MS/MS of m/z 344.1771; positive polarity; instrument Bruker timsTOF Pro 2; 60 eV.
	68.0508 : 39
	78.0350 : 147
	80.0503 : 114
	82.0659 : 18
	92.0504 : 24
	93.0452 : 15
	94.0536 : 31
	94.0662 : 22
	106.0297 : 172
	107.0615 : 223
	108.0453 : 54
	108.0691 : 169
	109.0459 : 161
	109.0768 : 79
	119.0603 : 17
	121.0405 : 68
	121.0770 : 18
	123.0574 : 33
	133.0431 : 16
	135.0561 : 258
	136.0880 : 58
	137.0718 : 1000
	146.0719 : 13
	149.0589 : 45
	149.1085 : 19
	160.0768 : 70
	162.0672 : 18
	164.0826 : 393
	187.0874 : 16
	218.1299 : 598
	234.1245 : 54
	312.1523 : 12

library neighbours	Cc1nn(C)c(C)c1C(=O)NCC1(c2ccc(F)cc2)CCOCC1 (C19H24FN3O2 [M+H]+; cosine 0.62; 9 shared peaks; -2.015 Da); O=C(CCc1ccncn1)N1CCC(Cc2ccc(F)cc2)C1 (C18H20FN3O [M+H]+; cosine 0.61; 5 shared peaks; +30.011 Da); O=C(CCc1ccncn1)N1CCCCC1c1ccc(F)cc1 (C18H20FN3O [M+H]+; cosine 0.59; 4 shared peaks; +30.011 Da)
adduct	[M+H]+
neutral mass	343.1696
formula	C19H22FN3O2
groups	amide; alcohol; benzene ring; pyridine; pyrrolidine; aryl fluoride
name	{3-[(4-fluorophenyl)methyl]-1-[6-(methylamino)pyridine-3-carbonyl]pyrrolidin-3-yl}methanol
smiles	CNc1ccc(C(=O)N2CCC(CO)(Cc3ccc(F)cc3)C2)cn1
